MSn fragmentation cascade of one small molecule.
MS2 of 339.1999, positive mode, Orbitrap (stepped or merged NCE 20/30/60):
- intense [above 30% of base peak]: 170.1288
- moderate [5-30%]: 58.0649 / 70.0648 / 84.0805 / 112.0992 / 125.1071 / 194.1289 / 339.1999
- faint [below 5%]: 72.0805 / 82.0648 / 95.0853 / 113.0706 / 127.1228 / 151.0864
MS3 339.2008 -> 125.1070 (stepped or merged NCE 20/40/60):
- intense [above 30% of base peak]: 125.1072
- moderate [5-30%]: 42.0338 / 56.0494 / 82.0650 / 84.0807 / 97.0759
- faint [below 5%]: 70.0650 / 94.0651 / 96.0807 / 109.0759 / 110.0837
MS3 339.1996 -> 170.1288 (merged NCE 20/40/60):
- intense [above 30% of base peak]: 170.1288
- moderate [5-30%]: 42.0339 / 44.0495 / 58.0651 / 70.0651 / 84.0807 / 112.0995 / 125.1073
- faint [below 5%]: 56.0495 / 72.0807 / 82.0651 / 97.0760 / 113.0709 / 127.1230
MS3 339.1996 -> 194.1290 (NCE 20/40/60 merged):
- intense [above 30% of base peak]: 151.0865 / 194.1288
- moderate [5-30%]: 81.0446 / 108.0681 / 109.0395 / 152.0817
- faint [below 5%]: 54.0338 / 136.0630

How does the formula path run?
C14H26F3N4O2+ -(C7H13F3N2O2)-> C7H13N2+
C14H26F3N4O2+ -(C6H10F3NO)-> C8H16N3O+
C14H26F3N4O2+ -(C4H10F3NO)-> C10H16N3O+
1. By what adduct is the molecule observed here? [M+H]+
2. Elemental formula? C14H25F3N4O2
3. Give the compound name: N-[(1,4-dimethylpiperazin-2-yl)methyl]-4-hydroxy-4-(trifluoromethyl)piperidine-1-carboxamide
4. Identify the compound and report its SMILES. CN1CCN(C)C(CNC(=O)N2CCC(O)(C(F)(F)F)CC2)C1
